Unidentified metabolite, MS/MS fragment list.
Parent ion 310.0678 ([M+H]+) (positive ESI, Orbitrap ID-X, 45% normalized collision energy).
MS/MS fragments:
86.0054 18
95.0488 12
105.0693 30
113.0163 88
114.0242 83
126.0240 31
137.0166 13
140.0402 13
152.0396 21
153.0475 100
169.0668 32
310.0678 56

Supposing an [M+H]+ ion, M works out to 310.0678 - 1.0073 = 309.0605 Da.
Accurate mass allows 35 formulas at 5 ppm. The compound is C13H15N3O2S2 (-0.1 ppm, 8 rings plus double bonds).
Top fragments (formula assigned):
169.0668 C7H11N3S+, loss of C6H5O2S
153.0475 C7H9N2S+, loss of C6H7NO2S
152.0396 C7H8N2S+, loss of C6H8NO2S
140.0402 C6H8N2S+, loss of C7H8NO2S
137.0166 C6H5N2S+, loss of C7H11NO2S
126.0240 C5H6N2S+, loss of C8H10NO2S
114.0242 C4H6N2S+, loss of C9H10NO2S
113.0163 C4H5N2S+, loss of C9H11NO2S
86.0054 C3H4NS+, loss of C10H12N2O2S
Pieces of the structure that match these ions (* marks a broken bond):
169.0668 *NC1CCN(c2nccs2)C1
153.0475 *C1CCN(c2nccs2)C1
152.0396 *C1CCN(c2nccs2)C1
140.0402 *CCN(C*)c1nccs1
The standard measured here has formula C13H15N3O2S2 and structure c1cccc(S(=O)(=O)NC2CCN(c3nccs3)C2)c1.
